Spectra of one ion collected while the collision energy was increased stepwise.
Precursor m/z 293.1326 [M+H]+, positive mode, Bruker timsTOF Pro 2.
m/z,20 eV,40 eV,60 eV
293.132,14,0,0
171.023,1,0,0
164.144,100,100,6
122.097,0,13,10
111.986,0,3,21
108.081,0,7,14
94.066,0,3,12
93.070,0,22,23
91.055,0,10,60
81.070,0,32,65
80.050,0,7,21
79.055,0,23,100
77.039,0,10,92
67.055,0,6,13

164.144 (C11H18N+) dominates at low energy and 79.055 (C6H7+) at high energy.
- Note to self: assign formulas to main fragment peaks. 164.144 C11H18N+; 122.097 C8H12N+; 111.986 C4H2NOS+; 108.081 C7H10N+; 94.066 C6H8N+; 93.070 C7H9+; 91.055 C7H7+; 81.070 C6H9+
- Identify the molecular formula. C15H20N2O2S
- Structure, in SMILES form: O=C(O)c1csc(CN2CC(C3CC3)CC2C2CC2)n1
